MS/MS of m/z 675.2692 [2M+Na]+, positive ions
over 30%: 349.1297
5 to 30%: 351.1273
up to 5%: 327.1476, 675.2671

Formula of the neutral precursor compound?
C16H23ClN2O3
Instrument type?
Bruker timsTOF Pro 2
Energy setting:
20 eV
Collision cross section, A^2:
248.0
